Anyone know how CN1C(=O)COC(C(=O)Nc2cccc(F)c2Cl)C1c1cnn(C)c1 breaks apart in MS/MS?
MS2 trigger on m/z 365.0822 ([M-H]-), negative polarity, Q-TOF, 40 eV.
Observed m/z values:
>30%: 144.0023 [C6H4ClFN-] | 5-30%: 149.0358 [C7H5N2O2-] / 202.0082 [C8H6ClFNO2-] / 162.0671 [C8H8N3O-] / 75.0094 / 114.0203 [C4H4NO3-] | <5%: 144.9864 / 105.0461 [C6H5N2-]
